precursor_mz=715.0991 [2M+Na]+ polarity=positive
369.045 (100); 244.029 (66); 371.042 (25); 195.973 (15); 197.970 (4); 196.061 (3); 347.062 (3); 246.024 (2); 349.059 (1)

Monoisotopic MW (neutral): 346.0543. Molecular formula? C17H15ClN2O2S. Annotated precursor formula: C34H30Cl2N4NaO4S2+. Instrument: Bruker timsTOF Pro 2. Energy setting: 40 eV. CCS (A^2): 249.9.
